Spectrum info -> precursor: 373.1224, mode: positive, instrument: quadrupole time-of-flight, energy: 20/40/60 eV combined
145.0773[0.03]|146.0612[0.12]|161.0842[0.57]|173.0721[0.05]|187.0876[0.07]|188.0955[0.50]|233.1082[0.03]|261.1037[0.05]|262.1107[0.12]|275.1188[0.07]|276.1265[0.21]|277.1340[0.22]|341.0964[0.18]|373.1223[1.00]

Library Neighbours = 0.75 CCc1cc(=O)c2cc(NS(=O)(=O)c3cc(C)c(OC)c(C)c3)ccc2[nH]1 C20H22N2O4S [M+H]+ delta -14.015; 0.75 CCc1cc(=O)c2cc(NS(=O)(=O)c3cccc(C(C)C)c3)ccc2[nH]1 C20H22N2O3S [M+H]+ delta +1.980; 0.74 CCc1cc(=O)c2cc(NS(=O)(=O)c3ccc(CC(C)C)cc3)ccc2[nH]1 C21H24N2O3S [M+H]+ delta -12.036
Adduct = [M+H]+
Neutral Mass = 372.1144
Formula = C19H20N2O4S
Smiles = CCc1cc(=O)c2cc(NS(=O)(=O)c3cccc(COC)c3)ccc2[nH]1
